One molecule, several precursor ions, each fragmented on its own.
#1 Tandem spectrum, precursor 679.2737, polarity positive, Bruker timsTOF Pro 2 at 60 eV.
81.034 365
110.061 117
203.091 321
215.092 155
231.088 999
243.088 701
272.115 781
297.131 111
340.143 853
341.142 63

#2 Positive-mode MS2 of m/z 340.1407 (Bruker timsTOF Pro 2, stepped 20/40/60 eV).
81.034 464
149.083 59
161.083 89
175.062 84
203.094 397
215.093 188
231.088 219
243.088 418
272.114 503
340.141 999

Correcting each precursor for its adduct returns 339.1332 from 679.2737 as [2M+H]+, 339.1334 from 340.1407 as [M+H]+.
What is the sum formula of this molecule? C17H17N5O3. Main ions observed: from the [M+H]+ precursor, 272.114 C13H14N5O2+, 243.088 C12H11N4O2+, 231.088 C11H11N4O2+, 203.094 C10H11N4O+, 81.034 C5H5O+. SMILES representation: Cc1n[nH]c2ncc(NC(=O)C3CC(=O)N(Cc4ccco4)C3)cc12.
